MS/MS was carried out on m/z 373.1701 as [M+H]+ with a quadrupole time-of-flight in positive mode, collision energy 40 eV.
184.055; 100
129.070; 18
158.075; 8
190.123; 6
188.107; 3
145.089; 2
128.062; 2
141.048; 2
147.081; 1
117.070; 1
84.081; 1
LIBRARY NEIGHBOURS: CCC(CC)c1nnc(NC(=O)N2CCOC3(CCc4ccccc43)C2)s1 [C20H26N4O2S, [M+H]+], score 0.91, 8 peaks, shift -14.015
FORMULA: C19H24N4O2S
PRECURSOR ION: C19H25N4O2S+
FRAGMENTS: 190.123 C12H16NO+, 184.055 C7H10N3OS+, 158.075 C6H12N3S+, 129.070 C10H9+
GROUPS: urea, benzene ring, morpholine
SMILES: CCCCc1nnc(NC(=O)N2CCOC3(CCc4ccccc43)C2)s1
NAME: N-(5-butyl-1,3,4-thiadiazol-2-yl)-2,3-dihydrospiro[indene-1,2'-morpholine]-4'-carboxamide
